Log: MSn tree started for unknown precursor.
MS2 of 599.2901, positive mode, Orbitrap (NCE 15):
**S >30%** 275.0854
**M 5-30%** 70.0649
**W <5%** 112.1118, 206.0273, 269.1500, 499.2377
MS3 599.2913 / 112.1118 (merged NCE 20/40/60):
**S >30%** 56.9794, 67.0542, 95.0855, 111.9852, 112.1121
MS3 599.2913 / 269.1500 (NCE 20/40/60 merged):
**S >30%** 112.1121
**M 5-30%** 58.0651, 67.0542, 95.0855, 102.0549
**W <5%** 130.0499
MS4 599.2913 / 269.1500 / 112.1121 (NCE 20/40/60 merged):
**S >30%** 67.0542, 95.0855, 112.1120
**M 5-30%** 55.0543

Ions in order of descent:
C31H43N4O6S+, minus C24H29N3O6S gives C7H14N+
C31H43N4O6S+, minus C18H22N2O2S gives C13H21N2O4+, minus C6H7NO4 gives C7H14N+
{"adduct": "[M+H]+", "formula": "C31H42N4O6S", "smiles": "C1CC(c2nc(C(=O)c3cccc(O)c3)cs2)N(C(=O)C(NC(=O)C(C)N(C)C(=O)OC(C)(C)C)C2CCCCC2)C1", "name": "cIAP1 ligand 1"}
